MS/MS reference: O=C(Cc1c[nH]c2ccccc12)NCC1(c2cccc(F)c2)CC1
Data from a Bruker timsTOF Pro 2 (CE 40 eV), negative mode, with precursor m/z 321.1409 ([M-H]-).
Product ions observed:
116.052=10; 128.052=51; 130.066=100; 135.061=31; 321.142=32
CCS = 183.6
